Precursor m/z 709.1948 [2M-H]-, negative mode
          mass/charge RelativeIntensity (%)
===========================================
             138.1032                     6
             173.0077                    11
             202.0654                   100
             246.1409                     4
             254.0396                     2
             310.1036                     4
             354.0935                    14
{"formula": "C15H18FN3O4S", "smiles": "Cc1c(F)cc(C(=O)O)cc1S(=O)(=O)Nc1cnn(C(C)(C)C)c1", "name": "3-[(1-tert-butyl-1H-pyrazol-4-yl)sulfamoyl]-5-fluoro-4-methylbenzoic acid", "instrument": "Bruker timsTOF Pro 2", "collision_energy": "60 eV", "ccs": "247.4"}
